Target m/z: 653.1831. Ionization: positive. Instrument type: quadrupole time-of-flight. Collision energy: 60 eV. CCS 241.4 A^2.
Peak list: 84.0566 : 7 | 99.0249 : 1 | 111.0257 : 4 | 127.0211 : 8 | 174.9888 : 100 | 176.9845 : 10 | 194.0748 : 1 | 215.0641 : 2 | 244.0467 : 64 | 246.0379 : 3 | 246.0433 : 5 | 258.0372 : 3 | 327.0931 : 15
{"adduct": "[2M+H]+", "formula": "C13H18N4O2S2", "smiles": "Cc1cc(C)c(S(=O)(=O)N2CCCC2c2nncn2C)s1"}
